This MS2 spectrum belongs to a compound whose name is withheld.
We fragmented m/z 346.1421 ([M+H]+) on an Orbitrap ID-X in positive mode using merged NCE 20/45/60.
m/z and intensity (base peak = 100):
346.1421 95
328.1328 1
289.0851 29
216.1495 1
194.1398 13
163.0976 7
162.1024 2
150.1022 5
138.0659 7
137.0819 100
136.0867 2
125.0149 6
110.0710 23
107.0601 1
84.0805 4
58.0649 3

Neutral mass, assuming [M+H]+: 346.1421 - 1.0073 = 345.1348 Da.
5 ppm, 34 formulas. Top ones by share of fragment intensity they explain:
C16H20N5O2P -1.8 ppm, 85%
C17H20ClN5O -2.4 ppm, 99%
C18H15N7O +2.9 ppm, 82%
C10H19F4N7S -3.1 ppm, 88%
C12H17F2N7O3 -3.7 ppm, 97%
Looks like C17H20ClN5O is the answer: fragments fit, -2.4 ppm, RDBE 10.
Annotated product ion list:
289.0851 C14H14ClN4O+, loss of C3H7N
194.1398 C9H16N5+, loss of C8H5ClO
163.0976 C8H11N4+, loss of C9H10ClNO
137.0819 C6H9N4+, loss of C11H12ClNO
110.0710 C5H8N3+, loss of C12H13ClN2O
Candidate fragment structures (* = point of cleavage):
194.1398 *Nc1cc(N2CCN(C)CC2)ncn1
163.0976 *c1cc(N2CCN(*)CC2)ncn1
The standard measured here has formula C17H20ClN5O and structure CN1CCN(c2cc(NC(=O)Cc3ccc(Cl)cc3)ncn2)CC1.
